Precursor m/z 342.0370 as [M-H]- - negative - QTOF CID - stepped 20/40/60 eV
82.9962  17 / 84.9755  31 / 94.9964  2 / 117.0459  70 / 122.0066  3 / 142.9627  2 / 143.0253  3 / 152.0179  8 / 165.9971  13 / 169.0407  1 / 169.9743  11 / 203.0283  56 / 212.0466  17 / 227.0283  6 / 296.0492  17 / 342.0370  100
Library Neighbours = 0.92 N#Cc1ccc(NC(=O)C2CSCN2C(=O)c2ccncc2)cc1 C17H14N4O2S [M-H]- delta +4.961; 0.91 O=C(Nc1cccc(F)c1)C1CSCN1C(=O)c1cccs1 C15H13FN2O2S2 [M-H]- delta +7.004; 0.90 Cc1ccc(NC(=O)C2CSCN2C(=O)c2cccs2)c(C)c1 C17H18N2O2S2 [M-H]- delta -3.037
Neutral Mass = 343.0449
Candidate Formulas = C16H13N3O2S2 (-1.9 ppm), C16H10F5NS (-3.3 ppm), C11H17Cl2FN3O2P (+6.8 ppm), C8H9F4N7O2S (-9.3 ppm); 110 CHNOPSFCl formulas within 10 ppm
Formula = C16H13N3O2S2
Groups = amide, nitrile, thioether, benzene ring, thiophene
Name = N-(4-cyanophenyl)-3-(thiophene-2-carbonyl)-1,3-thiazolidine-4-carboxamide
Smiles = c1csc(C(=O)N2CSCC2C(=O)Nc2ccc(C#N)cc2)c1
